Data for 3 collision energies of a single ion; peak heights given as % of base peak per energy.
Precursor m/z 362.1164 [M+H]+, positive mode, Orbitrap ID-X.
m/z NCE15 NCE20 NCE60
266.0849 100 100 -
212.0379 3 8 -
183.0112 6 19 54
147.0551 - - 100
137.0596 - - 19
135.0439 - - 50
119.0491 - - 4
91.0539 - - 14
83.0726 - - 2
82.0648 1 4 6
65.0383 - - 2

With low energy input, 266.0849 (C13H16NO3S+) is the prominent product ion; with high energy input, 147.0551 (C8H7N2O+) is.
Question: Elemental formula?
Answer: C17H19N3O4S
Question: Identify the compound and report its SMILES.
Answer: O=S(=O)(c1ccc2c(c1)CCO2)N1CCCC(Oc2cccnn2)C1
